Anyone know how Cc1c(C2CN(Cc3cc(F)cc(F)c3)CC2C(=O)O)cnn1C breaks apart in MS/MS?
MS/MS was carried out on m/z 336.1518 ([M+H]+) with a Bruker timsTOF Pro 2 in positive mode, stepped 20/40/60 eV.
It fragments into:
109.077:11 127.037:100 135.093:5 156.063:20 163.088:4 181.098:30 318.142:8 336.152:74
Ion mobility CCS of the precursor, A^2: 179.0
